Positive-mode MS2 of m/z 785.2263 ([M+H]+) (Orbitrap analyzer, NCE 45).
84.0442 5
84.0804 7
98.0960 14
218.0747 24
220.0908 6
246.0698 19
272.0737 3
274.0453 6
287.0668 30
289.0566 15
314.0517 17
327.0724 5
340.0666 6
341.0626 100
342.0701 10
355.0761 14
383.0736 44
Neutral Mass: 784.2194
Formula: C38H37ClN8O7S
Smiles: Cc1sc2c(c1C)C(c1ccc(Cl)cc1)=NC(CC(=O)NCCCCNC(=O)COc1cccc3c1C(=O)N(C1CCC(=O)NC1=O)C3=O)c1nnc(C)n1-2
Name: dBET1
